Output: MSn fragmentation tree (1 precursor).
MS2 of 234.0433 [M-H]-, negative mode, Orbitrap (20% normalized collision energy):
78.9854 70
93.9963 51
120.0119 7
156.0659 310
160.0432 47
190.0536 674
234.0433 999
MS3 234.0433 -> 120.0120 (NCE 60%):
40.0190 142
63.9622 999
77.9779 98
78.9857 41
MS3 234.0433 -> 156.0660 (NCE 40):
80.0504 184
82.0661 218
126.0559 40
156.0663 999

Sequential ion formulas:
C8H12NO5S- -(C5H6O3)-> C3H6NO2S-
C8H12NO5S- -(CH2O2S)-> C7H10NO3-
{"formula": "C8H13NO5S", "smiles": "O=S(C)(=O)N1CC2COCC2(C(=O)O)C1"}
